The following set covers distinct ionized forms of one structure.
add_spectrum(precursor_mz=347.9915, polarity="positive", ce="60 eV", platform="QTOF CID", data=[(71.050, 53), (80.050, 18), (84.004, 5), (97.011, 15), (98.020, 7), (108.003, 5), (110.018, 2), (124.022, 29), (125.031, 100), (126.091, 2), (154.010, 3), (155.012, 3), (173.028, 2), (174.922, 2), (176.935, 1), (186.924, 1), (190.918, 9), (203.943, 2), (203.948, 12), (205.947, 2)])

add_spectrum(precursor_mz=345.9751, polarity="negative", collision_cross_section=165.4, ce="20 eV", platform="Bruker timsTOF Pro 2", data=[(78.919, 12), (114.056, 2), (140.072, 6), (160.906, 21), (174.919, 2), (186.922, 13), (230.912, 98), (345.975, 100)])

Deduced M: 346.9842 from 347.9915 as [M+H]+; 346.9824 from 345.9751 as [M-H]-.
Q: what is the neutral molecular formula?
C12H14BrNO4S
Major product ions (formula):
from the [M-H]- precursor, 230.912 C7H4BrO2S-; 186.922 C6H4BrS-; 160.906 C4H2BrS-; 140.072 C7H10NO2-; 78.919 Br-
Which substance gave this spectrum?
(2S)-3-(3-bromothiophen-2-yl)-2-{[(2S)-oxolan-2-yl]formamido}propanoic acid
2D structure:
O=C(O)C(Cc1sccc1Br)NC(=O)C1CCCO1
